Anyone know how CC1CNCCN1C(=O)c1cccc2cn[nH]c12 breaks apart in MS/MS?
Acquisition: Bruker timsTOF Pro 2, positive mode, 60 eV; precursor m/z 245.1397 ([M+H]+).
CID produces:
Less abundant: 145.0401 | Abundant: 90.0342 / 117.0454
